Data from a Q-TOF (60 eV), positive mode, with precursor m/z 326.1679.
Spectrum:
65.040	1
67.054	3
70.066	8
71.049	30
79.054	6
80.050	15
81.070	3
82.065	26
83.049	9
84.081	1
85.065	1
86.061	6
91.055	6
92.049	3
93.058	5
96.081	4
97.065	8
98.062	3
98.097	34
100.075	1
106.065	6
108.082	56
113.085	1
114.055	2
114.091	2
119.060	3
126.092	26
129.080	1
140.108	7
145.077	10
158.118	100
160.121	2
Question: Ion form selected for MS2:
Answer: [M+H]+
Question: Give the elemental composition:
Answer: C16H21F2N3O2
Question: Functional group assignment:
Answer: alcohol; methoxy; tertiary amine; benzene ring; pyrrolidine; imidazole
Question: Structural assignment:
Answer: COCC1CC(O)CN1C(C)c1nc2ccccc2n1C(F)F
